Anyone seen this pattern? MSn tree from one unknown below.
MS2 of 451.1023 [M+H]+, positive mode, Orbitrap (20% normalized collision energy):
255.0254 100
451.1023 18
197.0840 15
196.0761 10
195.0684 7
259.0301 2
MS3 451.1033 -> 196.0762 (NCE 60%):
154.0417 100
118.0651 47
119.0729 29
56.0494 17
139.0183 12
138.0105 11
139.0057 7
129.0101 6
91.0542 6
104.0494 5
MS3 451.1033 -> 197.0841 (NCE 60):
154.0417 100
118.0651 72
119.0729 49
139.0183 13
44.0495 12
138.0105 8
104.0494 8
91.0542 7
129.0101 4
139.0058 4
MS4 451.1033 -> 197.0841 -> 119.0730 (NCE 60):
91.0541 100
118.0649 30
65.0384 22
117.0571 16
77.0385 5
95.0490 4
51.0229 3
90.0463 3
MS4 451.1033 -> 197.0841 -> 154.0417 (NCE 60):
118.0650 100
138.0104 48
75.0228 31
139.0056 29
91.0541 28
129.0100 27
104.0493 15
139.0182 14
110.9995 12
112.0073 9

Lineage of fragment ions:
C20H24ClN4O2S2+ -(C10H10N2O2S2)-> C10H14ClN2+ -(C2H5ClN)-> C8H9N+
C20H24ClN4O2S2+ -(C10H10N2O2S2)-> C10H14ClN2+ -(C2H5N)-> C8H9ClN+
{"formula": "C20H23ClN4O2S2", "class": "Organoheterocyclic compounds > Diazinanes > Piperazines", "smiles": "c1(C)cc(-c2c(C)sc(C)c2S(=O)(=O)N2CCN(c3cccc(Cl)c3)CC2)n[nH]1", "name": "1-(3-CHLOROPHENYL)-4-{[2,5-DIMETHYL-4-(3-METHYL-1H-PYRAZOL-5-YL)THIOPHEN-3-YL]SULFONYL}PIPERAZINE"}
